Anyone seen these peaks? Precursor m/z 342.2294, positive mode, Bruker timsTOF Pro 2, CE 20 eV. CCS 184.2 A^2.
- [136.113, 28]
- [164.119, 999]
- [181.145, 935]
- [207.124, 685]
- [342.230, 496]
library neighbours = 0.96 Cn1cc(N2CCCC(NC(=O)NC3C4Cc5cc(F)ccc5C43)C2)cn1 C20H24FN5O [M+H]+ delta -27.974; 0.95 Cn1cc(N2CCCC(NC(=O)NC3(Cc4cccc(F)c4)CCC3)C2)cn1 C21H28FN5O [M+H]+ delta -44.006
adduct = [M+H]+
candidate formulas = C19H27N5O (+1.7 ppm), C11H31N7O3S (+3.6 ppm), C12H32N5O4P (+8.6 ppm); 18 CHNOPSFCl formulas within 10 ppm
formula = C19H27N5O
fragments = 207.124 C10H15N4O+; 181.145 C9H17N4+; 164.119 C9H14N3+
smiles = Cc1cccc(CCNC(=O)NC2CCCN(c3cnn(C)c3)C2)c1
